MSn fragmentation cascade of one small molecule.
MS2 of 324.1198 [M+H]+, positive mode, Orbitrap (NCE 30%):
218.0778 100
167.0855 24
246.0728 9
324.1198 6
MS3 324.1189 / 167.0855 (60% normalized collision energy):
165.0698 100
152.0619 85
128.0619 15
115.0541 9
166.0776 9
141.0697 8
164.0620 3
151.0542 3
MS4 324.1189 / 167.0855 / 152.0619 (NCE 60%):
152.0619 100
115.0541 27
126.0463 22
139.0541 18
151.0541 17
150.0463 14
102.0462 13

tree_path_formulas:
C20H16F2NO+, minus C7H5F2NO gives C13H11+, minus CH3 gives C12H8+
Q: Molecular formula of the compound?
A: C20H15F2NO
Q: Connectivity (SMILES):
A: c1ccc(F)c(NC(=O)C(c2ccccc2)c2ccccc2)c1F
Q: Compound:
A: N-(2,6-difluorophenyl)-2,2-diphenylacetamide
